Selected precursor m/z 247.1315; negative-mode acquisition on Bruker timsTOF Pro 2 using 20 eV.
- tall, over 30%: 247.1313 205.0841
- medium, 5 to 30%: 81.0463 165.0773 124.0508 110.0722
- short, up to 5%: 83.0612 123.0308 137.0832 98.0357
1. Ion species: [M-H]-
2. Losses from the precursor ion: C3H6 (propene) to 205.0841
3. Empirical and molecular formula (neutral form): C11H16N6O
4. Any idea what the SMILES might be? c1cnn(C)c1C(=O)NCc1ncnn1C(C)C
